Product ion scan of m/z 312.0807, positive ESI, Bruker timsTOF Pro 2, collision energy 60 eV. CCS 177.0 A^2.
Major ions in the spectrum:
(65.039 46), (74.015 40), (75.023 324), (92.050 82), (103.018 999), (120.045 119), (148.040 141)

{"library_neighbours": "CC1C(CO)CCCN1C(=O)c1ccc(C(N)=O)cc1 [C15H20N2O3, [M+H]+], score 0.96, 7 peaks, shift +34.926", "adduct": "[M+H]+", "neutral_mass": "311.0728", "formula": "C16H13N3O2S", "smiles": "Cc1ccc2nc(NC(=O)c3ccc(C(N)=O)cc3)sc2c1", "name": "N1-(6-methyl-1,3-benzothiazol-2-yl)benzene-1,4-dicarboxamide"}
